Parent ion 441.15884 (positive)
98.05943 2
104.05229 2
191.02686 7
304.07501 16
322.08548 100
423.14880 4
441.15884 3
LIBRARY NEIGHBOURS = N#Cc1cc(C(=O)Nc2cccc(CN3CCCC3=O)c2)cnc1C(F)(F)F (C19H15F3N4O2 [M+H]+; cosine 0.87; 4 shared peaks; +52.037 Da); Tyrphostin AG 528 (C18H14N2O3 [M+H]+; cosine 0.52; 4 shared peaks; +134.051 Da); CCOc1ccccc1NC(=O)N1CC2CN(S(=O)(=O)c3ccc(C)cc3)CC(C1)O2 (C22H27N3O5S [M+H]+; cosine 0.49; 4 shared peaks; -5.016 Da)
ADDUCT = [M+H]+
FORMULA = C22H24N4O4S
FRAGMENTS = 423.14880 C22H23N4O3S+, 304.07501 C14H14N3O3S+, 191.02686 C9H7N2OS+
SMILES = COc1ccc(C)cc1NC(=O)Cn1nc(C(=O)N2CCOCC2)cc1-c1cccs1
INSTRUMENT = Orbitrap ID-X
COLLISION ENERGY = NCE 30
